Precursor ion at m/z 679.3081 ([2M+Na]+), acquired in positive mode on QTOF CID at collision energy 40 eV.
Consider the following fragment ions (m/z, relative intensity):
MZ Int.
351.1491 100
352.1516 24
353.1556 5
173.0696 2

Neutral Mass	328.1587
Formula	C19H21FN2O2
Smiles	CC(CC(=O)N1CCCc2cc[nH]c(=O)c21)Cc1cccc(F)c1
Name	1-[4-(3-fluorophenyl)-3-methylbutanoyl]-1,2,3,4,7,8-hexahydro-1,7-naphthyridin-8-one
